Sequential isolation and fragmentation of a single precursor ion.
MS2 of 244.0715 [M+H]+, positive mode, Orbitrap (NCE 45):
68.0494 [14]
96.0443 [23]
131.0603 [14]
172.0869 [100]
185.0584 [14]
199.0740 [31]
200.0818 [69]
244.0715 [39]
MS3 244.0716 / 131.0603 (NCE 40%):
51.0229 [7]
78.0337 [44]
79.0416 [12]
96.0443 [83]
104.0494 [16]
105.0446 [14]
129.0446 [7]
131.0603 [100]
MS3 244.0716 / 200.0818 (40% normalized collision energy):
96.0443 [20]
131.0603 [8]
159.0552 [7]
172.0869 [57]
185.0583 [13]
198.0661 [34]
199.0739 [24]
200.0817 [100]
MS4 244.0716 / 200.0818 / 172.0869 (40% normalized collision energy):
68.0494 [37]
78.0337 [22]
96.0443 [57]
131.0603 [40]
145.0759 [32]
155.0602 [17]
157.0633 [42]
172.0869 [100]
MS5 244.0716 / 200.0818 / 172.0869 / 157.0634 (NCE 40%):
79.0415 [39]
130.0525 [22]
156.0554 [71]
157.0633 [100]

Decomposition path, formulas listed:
C12H10N3O3+, minus CO2 gives C11H10N3O+, minus CO gives C10H10N3+, minus CH3 gives C9H7N3+
FORMULA: C12H9N3O3
SMILES: Cn1c(C(=O)O)cc2c(=O)n3ccccc3nc21
